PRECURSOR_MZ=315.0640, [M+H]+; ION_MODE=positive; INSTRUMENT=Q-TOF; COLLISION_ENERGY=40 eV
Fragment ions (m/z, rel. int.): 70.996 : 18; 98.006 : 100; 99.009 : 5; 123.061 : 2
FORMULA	C13H15FN2O2S2
SMILES	Cc1cc(S(=O)(=O)N(C)Cc2cscn2)cc(C)c1F
